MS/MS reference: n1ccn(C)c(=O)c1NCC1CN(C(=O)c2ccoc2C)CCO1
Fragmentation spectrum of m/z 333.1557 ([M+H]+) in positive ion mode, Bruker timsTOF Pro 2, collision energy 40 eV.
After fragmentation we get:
major	109.0287 [C6H5O2+]
moderate	164.0823 [C8H10N3O+] 182.0929 [C8H12N3O2+]
minor	138.0666 [C6H8N3O+]
CCS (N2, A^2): 175.3
